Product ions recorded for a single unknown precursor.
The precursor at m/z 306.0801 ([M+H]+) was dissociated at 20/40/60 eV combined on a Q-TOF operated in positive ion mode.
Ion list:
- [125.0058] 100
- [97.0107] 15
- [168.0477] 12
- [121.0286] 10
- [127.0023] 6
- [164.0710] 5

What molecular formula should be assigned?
C15H15NO4S
Output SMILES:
Cc1cscc1C(=O)NCCOc1ccc(C(=O)O)cc1
